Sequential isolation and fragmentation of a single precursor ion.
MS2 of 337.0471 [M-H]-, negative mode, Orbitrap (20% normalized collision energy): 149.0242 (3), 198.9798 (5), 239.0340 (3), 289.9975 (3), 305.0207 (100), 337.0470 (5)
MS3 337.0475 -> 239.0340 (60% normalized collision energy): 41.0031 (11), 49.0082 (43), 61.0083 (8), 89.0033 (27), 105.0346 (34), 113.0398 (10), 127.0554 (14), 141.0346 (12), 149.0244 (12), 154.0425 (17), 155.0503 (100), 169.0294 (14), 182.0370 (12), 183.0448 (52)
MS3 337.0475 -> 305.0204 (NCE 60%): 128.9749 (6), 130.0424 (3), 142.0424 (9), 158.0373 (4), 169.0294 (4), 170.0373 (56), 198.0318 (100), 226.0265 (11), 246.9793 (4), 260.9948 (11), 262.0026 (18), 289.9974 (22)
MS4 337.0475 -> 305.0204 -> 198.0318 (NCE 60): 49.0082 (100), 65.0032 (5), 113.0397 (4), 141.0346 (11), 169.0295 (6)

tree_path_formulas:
C16H14ClO6- -(C2H7ClO2)-> C14H7O4-
C16H14ClO6- -(CH4O)-> C15H10ClO5-
From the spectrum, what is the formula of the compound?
C16H15ClO6
NPClassifier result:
Polyketides / Phloroglucinols / Acyl phloroglucinols
Annotated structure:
COc1cc(O)c(C(=O)c2c(C)cc(O)cc2OC)c(O)c1Cl
Compound:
Griseophenone B
